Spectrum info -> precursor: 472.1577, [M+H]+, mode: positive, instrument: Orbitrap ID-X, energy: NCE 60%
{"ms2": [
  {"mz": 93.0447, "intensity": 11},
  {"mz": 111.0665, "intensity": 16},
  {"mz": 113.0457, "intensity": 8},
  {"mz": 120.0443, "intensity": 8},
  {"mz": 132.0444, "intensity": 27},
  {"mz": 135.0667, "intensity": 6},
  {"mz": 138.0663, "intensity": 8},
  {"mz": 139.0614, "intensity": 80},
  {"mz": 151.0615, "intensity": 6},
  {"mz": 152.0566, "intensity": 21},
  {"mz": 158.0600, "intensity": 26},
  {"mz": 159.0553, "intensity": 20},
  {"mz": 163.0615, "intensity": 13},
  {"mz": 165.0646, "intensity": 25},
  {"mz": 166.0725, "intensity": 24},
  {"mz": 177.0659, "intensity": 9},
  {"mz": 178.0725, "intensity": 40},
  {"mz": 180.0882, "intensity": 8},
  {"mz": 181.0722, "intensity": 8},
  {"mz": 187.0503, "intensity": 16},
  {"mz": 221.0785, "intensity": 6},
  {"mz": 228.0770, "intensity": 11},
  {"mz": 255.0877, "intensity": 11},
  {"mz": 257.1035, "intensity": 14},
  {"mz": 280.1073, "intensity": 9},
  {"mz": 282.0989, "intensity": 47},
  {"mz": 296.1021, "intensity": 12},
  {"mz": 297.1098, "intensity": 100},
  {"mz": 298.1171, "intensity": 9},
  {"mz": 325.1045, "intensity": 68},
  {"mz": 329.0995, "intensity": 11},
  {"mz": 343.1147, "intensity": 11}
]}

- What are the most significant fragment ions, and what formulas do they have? 325.1045 C15H13N6O3+; 297.1098 C14H13N6O2+; 282.0989 C14H12N5O2+; 178.0725 C7H8N5O+; 165.0646 C6H7N5O+; 158.0600 C10H8NO+; 139.0614 C5H7N4O+; 132.0444 C8H6NO+
- Formula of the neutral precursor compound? C20H21N7O7
- How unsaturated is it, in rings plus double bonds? 14
- Which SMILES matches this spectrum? Nc1nc(=O)c2c([nH]1)NCC1CN(c3ccc(C(=O)NC(CCC(=O)O)C(=O)O)cc3)C(=O)N21
